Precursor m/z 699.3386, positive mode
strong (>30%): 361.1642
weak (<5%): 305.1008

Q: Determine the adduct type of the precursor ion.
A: [2M+Na]+
Q: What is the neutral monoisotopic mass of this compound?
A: 338.1743
Q: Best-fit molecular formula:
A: C19H22N4O2
Q: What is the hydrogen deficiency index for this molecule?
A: 11
Q: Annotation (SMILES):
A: Cc1nn(C(C)(C)C)cc1C(=O)NCc1ncc(-c2ccccc2)o1
Q: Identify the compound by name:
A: 1-tert-butyl-3-methyl-N-[(5-phenyl-1,3-oxazol-2-yl)methyl]-1H-pyrazole-4-carboxamide
Q: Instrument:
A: Bruker timsTOF Pro 2
Q: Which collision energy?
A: 20/40/60 eV combined
Q: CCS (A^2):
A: 274.4
